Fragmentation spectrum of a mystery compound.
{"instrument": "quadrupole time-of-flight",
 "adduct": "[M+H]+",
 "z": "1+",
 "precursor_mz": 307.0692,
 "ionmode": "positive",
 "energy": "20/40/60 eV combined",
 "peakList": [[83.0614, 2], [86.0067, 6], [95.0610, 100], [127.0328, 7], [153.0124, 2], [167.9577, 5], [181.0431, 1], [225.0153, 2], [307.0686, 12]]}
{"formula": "C13H14N4OS2", "name": "3-ethyl-2-{[(1-methyl-1H-pyrazol-4-yl)methyl]sulfanyl}-3H,4H-thieno[3,2-d]pyrimidin-4-one", "smiles": "CCn1c(SCc2cnn(C)c2)nc2ccsc2c1=O"}
